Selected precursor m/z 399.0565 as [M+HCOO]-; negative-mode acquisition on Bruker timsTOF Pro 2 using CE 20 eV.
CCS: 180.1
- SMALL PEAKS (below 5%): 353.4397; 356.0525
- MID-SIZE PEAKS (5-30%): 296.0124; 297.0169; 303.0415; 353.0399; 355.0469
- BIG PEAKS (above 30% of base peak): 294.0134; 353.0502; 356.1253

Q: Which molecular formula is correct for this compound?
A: C15H19BrN2O3
Q: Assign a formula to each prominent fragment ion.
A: 353.0502 C15H18BrN2O3-; 294.0134 C13H13BrNO2-
Q: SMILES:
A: Cc1c(Br)cccc1C(=O)N1CCCC(O)(CC(N)=O)C1
